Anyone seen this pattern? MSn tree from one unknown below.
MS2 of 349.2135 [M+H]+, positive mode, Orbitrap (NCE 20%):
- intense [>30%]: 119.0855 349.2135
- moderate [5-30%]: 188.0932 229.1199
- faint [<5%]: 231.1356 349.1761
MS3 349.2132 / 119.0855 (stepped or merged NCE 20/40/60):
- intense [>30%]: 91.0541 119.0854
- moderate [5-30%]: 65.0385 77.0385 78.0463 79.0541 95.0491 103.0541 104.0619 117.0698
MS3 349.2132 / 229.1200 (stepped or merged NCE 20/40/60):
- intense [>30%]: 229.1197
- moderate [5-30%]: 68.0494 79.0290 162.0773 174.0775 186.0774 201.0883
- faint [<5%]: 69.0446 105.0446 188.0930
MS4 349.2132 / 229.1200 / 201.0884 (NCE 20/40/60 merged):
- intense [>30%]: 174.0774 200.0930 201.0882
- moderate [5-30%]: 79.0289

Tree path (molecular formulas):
C20H25N6+, minus C11H14N6 gives C9H11+
C20H25N6+, minus C9H12 gives C11H13N6+, minus C2H4 gives C9H9N6+
1. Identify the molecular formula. C20H24N6
2. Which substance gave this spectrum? 3-{4-[(2,5-dimethylphenyl)methyl]piperazin-1-yl}-6-(1H-pyrazol-1-yl)pyridazine
3. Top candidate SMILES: Cc1ccc(C)c(CN2CCN(c3ccc(-n4cccn4)nn3)CC2)c1
